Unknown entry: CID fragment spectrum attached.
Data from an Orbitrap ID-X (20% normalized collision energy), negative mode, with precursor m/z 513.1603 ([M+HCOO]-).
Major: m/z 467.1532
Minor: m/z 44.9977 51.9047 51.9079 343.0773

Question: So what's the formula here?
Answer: C27H24N4O2S
Question: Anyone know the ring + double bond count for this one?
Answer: 18
Question: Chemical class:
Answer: Naphthalenes / Naphthalenecarboxylic acids and derivatives
Question: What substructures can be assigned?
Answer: amide, alcohol, tertiary amine, benzene ring, pyrrolidine, imidazole, thiazole
Question: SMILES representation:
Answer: O=C(Nc1ccccc1-c1cn2c(CN3CCC(O)C3)csc2n1)c1ccc2ccccc2c1
